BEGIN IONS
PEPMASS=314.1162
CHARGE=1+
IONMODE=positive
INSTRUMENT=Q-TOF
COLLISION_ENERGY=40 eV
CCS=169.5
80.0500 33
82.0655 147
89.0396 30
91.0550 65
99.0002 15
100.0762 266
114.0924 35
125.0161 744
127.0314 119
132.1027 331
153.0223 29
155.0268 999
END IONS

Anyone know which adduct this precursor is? [M+H]+
What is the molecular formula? C15H20ClNO4
Compound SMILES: c1cc(OC)c(CC(=O)N2CC(OC)CC2CO)cc1Cl
Identified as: 2-(5-chloro-2-methoxyphenyl)-1-[(2S,4R)-2-(hydroxymethyl)-4-methoxypyrrolidin-1-yl]ethan-1-one
